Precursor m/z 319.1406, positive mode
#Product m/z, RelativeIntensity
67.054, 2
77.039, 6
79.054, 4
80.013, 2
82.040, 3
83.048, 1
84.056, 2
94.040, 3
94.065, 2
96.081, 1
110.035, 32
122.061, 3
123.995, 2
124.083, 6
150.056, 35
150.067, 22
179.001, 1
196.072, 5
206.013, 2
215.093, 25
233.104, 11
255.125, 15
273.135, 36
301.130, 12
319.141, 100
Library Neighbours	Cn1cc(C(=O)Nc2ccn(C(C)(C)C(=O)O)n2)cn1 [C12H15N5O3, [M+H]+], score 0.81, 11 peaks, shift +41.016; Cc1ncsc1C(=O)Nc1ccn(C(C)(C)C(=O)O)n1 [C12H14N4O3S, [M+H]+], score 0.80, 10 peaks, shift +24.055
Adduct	[M+H]+
Neutral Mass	318.1328
Formula	C15H18N4O4
Precursor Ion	C15H19N4O4+
Fragments	273.135 C14H17N4O2+; 150.056 C8H8NO2+; 110.035 C4H4N3O+
Rdbe	9
Smiles	CC(C)(C(=O)O)n1ccc(NC(=O)c2noc3c2CCCC3)n1
Name	2-methyl-2-[3-(4,5,6,7-tetrahydro-1,2-benzoxazole-3-amido)-1H-pyrazol-1-yl]propanoic acid
Instrument	Bruker timsTOF Pro 2
Collision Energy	stepped 20/40/60 eV
Ccs	177.7
